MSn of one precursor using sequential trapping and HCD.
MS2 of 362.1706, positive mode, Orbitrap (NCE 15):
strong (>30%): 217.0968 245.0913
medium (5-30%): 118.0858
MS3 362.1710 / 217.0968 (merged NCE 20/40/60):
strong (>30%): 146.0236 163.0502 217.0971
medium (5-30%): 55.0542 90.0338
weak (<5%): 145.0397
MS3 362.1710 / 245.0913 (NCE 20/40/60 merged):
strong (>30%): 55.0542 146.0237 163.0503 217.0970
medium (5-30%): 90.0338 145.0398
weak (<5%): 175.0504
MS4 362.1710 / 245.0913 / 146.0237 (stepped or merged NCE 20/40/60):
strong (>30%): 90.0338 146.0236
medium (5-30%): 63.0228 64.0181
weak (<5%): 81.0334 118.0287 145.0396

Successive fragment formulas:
C18H24N3O5+, minus C6H11NO3 gives C12H13N2O2+
C18H24N3O5+, minus C5H11NO2 gives C13H13N2O3+, minus C5H9NO gives C8H4NO2+
{"adduct": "[M+H]+", "formula": "C18H23N3O5", "smiles": "CC(C)C(NC(=O)C(C(C)C)n1c(=O)[nH]c2ccccc2c1=O)C(=O)O"}
